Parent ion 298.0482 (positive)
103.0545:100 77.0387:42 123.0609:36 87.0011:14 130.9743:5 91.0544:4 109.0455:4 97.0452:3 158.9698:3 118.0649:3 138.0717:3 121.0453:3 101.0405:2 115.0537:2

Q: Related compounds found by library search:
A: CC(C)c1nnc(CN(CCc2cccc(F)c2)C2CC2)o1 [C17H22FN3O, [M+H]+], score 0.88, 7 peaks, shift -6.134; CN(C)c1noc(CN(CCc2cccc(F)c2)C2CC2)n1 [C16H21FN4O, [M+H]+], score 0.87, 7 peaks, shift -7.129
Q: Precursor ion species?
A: [M+H]+
Q: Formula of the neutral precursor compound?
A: C12H12FN3OS2
Q: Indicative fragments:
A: 109.0455 = fluorobenzyl; 91.0544 = benzyl/tropylium; 77.0387 = phenyl
Q: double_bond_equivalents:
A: 8
Q: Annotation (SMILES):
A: O=C(CSc1nncs1)NCCc1ccccc1F
Q: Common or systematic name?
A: N-[2-(2-fluorophenyl)ethyl]-2-(1,3,4-thiadiazol-2-ylsulfanyl)acetamide
Q: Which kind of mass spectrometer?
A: Bruker timsTOF Pro 2
Q: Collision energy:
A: 60 eV
Q: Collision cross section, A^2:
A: 163.1
